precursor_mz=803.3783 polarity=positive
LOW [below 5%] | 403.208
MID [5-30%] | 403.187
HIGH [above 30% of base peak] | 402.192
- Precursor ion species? [2M+H]+
- Neutral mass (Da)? 401.1852
- Which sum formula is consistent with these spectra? C23H23N5O2
- Formula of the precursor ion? C46H47N10O4+
- Equivalents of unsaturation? 15
- Which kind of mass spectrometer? Bruker timsTOF Pro 2
- CE: 20 eV
- CCS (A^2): 285.9
